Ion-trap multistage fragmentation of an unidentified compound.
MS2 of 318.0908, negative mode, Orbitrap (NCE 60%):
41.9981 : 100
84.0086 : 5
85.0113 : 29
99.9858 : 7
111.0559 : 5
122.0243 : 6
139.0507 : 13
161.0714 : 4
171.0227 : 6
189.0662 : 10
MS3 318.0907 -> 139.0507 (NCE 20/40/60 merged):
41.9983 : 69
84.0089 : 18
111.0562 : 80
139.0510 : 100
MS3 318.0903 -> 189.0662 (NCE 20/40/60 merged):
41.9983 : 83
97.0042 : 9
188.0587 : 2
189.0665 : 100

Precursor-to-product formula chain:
C15H16N3O3S- -(C9H9NOS)-> C6H7N2O2-
C15H16N3O3S- -(C5H7NOS)-> C10H9N2O2-
ADDUCT: [M-H]-
FORMULA: C15H17N3O3S
SMILES: O=C(CN1C(=O)NC2(CCSC2)C1=O)NCc1ccccc1
